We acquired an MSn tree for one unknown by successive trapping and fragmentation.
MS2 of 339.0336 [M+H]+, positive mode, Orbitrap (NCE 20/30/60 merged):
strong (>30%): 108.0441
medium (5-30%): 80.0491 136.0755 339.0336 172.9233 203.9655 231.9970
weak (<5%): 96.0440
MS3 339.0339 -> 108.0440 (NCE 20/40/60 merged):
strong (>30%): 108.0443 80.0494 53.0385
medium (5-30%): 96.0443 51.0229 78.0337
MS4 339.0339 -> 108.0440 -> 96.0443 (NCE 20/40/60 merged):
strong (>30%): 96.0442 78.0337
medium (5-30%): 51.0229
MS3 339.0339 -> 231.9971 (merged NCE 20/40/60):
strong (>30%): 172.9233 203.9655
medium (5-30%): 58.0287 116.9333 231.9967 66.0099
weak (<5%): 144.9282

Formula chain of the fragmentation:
C14H16BrN2O3+ -(C8H10BrNO2)-> C6H6NO+ -(C)-> C5H6NO+
From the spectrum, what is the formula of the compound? C14H15BrN2O3
Compound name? 5-BROMO-N-[(2-ETHOXYPYRIDIN-3-YL)METHYL]-N-METHYLFURAN-2-CARBOXAMIDE
Which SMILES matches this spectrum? CCOc1ncccc1CN(C)C(=O)c1ccc(Br)o1
